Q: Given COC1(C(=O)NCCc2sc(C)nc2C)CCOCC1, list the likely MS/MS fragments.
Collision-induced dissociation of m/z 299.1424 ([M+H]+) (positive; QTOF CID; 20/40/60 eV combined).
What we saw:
S [over 30%]:
140.0534 [C7H10NS+] / 237.1061 [C12H17N2OS+] / 299.1428 [C14H23N2O3S+]
M [5 to 30%]:
65.0387 [C5H5+] / 99.0268 / 115.0759 [C6H11O2+] / 126.0377 [C6H8NS+] / 127.0454 [C6H9NS+] / 142.0499 [C6H8NO3+] / 169.0799 [C8H13N2S+] / 239.1118 / 267.1169 [C13H19N2O2S+]
W [up to 5%]:
83.0490 [C5H7O+] / 85.0650 [C5H9O+] / 97.0109 [C5H5S+] / 98.0604 [C5H8NO+] / 111.0442 [C6H7O2+] / 157.0802 [C7H13N2S+] / 167.0642 [C8H11N2S+] / 183.0591 [C8H11N2OS+]
